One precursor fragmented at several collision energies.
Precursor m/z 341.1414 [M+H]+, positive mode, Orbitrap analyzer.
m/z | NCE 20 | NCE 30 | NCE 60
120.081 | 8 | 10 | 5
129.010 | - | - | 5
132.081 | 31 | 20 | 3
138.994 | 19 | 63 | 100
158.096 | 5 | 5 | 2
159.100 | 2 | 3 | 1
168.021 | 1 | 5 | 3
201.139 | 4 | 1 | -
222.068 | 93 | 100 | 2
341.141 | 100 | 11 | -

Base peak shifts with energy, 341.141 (C20H22ClN2O+) first, then 138.994 (C7H4ClO+) at the top of the ramp.
1. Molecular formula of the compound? C20H21ClN2O
2. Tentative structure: C1Cc2ccccc2N1C1CCN(C(=O)c2cccc(Cl)c2)CC1
3. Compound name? 1-[1-(3-CHLOROBENZOYL)PIPERIDIN-4-YL]-2,3-DIHYDRO-1H-INDOLE
